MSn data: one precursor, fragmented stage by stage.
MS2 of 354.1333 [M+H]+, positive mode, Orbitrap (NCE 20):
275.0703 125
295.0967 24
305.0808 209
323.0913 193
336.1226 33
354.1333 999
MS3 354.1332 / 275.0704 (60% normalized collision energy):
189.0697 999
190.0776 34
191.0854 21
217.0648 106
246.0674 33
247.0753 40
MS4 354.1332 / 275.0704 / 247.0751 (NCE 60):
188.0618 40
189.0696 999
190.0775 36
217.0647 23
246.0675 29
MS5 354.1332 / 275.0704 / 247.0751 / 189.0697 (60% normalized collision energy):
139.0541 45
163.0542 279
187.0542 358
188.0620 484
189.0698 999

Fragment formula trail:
C20H20NO5+, minus C2H9NO2 gives C18H11O3+, minus CO gives C17H11O2+, minus C2H2O2 gives C15H9+
Empirical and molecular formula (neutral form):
C20H19NO5
Superclass/class:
Benzophenanthridine alkaloids / Hexahydrobenzophenanthridine alkaloids
What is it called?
Chelidonine
Which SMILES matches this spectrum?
CN1Cc2c(ccc3c2OCO3)C2C(O)Cc3cc4c(cc3C21)OCO4
Isolated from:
Chelidonium majus, Stylophorum diphyllum and 10 more
